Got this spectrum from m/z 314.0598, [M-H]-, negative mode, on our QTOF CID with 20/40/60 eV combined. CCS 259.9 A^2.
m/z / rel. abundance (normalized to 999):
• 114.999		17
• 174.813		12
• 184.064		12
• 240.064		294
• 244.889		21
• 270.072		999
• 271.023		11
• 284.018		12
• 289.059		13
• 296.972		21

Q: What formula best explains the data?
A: C14H15ClFNO4
Q: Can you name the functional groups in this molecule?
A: carboxylic acid, amide, benzene ring, aryl fluoride, aryl chloride
Q: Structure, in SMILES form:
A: O=C(CC1CCCO1)NC(C(=O)O)c1ccc(Cl)c(F)c1
